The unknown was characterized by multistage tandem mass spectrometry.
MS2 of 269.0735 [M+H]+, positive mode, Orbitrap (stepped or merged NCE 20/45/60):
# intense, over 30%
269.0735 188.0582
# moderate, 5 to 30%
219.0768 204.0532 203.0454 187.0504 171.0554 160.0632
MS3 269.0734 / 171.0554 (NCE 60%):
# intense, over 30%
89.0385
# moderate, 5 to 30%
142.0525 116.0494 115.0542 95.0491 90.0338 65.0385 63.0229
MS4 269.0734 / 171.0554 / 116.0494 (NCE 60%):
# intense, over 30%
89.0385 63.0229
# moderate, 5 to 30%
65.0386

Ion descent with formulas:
C12H11F2N2O3+, minus C2H4F2O2 gives C10H7N2O+, minus C2HNO gives C8H6N+
Determine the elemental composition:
C12H10F2N2O3
What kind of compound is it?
Organoheterocyclic compounds > Diazines > Pyridazines and derivatives
Which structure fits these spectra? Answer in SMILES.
COc1cc(-c2ccc(=O)[nH]n2)ccc1OC(F)F
So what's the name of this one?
zardaverine
